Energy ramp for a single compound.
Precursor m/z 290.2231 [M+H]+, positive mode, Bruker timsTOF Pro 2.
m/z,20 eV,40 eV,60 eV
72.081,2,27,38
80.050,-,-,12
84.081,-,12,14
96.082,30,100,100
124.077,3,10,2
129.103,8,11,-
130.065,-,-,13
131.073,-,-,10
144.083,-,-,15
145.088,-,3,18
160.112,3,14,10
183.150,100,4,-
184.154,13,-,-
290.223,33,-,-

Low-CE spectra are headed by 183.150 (C10H19N2O+); high-CE spectra are headed by 96.082 (C6H10N+).
Fragments: 183.150 C10H19N2O+; 160.112 C11H14N+; 145.088 C10H11N+; 144.083 C10H10N+; 130.065 C9H8N+; 129.103 C6H13N2O+; 124.077 C7H10NO+; 96.082 C6H10N+
Formula: C17H27N3O
Smiles: CCCNC(=O)CN1CCC(Nc2ccc(C)cc2)CC1
